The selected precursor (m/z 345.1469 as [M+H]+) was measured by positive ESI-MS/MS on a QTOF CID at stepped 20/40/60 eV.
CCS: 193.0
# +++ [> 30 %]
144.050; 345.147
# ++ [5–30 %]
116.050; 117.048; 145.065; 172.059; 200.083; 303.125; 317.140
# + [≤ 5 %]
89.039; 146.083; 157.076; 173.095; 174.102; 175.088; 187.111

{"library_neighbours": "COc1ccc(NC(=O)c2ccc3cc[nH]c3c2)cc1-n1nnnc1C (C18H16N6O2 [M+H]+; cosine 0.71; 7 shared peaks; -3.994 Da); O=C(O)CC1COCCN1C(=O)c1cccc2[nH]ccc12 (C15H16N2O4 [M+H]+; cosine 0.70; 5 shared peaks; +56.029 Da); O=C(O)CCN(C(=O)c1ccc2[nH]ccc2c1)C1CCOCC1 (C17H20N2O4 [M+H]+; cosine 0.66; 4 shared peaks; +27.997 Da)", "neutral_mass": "344.1386", "candidate_formulas": "C11H18ClFN10 (+2.3 ppm), C15H27ClF2O2S (+2.3 ppm), C19H16N6O (+3.1 ppm); 66 CHNOPSFCl formulas within 10 ppm", "formula": "C19H16N6O", "precursor_ion": "C19H17N6O+", "groups": "amide, benzene ring, imidazole", "smiles": "Cn1ccnc1-c1cccc(NC(=O)c2cccc(-c3ncn[nH]3)c2)c1"}
